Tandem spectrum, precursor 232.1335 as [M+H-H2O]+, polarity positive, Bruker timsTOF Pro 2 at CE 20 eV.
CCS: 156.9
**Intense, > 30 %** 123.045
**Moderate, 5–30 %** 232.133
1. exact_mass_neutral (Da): 249.1365
2. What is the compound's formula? C14H19NO3
3. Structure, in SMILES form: CCc1occc1C(=O)N1CCC(O)(C2CC2)C1
